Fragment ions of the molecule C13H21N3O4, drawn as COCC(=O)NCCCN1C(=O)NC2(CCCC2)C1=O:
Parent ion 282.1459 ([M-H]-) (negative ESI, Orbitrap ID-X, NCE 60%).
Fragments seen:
major, > 30 %: 41.9980
moderate, 5–30 %: 88.0398 153.0662 167.1185
